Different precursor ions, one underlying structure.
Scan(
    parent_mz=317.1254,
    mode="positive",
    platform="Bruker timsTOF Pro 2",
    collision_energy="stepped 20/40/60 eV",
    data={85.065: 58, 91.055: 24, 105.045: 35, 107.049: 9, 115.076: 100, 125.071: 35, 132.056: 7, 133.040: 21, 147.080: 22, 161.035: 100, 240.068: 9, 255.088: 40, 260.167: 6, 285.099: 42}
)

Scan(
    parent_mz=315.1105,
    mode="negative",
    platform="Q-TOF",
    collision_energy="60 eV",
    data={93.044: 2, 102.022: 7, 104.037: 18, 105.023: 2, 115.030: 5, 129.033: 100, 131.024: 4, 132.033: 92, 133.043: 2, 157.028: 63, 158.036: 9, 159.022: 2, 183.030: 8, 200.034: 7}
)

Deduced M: 316.1181 from 317.1254 as [M+H]+; 316.1178 from 315.1105 as [M-H]-.
{"formula": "C15H16N4O4", "fragments": "from the [M-H]- precursor, 183.030 C9H3N4O-; 132.033 C7H4N2O-; 131.024 C7H3N2O-; 115.030 C7H3N2-", "smiles": "O1CCC(OC)(c2noc(-c3cccc4[nH]c(=O)[nH]c34)n2)CC1"}
